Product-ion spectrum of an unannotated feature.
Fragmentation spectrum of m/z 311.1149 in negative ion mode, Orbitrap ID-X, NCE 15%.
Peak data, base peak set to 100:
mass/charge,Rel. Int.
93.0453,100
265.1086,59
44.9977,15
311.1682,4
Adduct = [M+HCOO]-
Formula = C15H14N4O
Smiles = Cn1ccc2cc(NC(=O)Nc3cccnc3)ccc21
